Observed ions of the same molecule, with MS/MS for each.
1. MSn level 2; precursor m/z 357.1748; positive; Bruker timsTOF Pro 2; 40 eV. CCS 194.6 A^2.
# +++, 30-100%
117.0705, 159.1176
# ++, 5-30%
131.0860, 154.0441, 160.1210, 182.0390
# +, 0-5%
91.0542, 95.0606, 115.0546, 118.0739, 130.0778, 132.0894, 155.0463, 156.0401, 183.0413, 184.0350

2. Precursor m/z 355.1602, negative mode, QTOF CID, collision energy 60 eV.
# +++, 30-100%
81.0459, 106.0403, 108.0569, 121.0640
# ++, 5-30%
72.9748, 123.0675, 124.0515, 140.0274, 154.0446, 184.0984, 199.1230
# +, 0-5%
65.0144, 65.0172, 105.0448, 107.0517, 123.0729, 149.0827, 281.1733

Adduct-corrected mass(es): 356.1675 from 357.1748 as [M+H]+, 356.1675 from 355.1602 as [M-H]-.
1. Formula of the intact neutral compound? C19H24N4OS
2. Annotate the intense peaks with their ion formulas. from the [M+H]+ precursor, 182.0390 C7H8N3OS+; 159.1176 C12H15+; 154.0441 C6H8N3S+; 131.0860 C10H11+; 117.0705 C9H9+
3. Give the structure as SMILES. Cc1cc(N)nc(SCC(=O)NC(C)c2ccc3c(c2)CCCC3)n1
